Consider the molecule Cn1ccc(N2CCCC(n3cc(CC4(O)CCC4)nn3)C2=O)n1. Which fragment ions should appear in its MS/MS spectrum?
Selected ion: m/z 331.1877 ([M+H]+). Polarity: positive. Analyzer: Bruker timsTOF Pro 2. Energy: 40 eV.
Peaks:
91.0546 / 6; 108.0561 / 9; 110.0715 / 28; 124.0509 / 7; 132.0812 / 4; 134.0970 / 6; 136.0870 / 6; 148.0873 / 5; 150.1027 / 100; 160.1122 / 6; 164.0820 / 4; 178.0976 / 32
